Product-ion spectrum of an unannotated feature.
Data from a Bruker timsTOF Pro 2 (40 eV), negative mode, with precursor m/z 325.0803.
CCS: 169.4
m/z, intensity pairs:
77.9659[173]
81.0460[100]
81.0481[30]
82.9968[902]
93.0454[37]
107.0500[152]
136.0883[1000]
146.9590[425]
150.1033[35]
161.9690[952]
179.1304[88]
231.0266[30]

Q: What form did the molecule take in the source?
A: [M-H]-
Q: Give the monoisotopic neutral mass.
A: 326.0871
Q: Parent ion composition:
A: C13H17N4O2S2-
Q: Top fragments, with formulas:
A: 161.9690 C4H4NO2S2-; 136.0883 C7H10N3-; 82.9968 C4H3S-
Q: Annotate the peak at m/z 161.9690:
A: C4H4NO2S2-
Q: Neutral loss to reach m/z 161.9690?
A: C9H13N3
Q: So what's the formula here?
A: C13H18N4O2S2
Q: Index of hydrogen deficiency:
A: 7
Q: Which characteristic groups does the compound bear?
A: tertiary amine, sulfonamide, piperazine, thiophene, imidazole
Q: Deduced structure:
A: CCN1CCN(S(=O)(=O)c2cccs2)CC1c1ncc[nH]1
